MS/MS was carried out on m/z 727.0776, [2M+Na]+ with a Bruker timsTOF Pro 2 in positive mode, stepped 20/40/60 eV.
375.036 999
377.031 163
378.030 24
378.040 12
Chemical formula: C17H12N4OS2
